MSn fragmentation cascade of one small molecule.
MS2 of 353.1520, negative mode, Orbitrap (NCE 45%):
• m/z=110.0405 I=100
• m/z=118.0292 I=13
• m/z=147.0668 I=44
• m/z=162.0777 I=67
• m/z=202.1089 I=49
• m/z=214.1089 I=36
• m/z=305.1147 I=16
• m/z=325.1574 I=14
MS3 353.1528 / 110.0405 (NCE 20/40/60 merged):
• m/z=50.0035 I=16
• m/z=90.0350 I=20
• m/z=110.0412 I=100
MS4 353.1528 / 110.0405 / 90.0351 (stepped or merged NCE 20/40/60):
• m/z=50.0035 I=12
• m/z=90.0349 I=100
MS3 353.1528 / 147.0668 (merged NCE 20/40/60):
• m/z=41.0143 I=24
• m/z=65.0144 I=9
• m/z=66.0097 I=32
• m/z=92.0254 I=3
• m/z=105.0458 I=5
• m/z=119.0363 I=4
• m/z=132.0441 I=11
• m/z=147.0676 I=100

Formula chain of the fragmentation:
C18H18FN6O-, minus C12H13N5O gives C6H5FN-, minus FH gives C6H4N-
C18H18FN6O-, minus C11H11FN2O gives C7H7N4-
Precursor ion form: [M-H]-
Neutral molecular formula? C18H19FN6O
Elucidated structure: CCc1cc(NC2CCCN(c3ccccc3F)C2=O)n2ncnc2n1
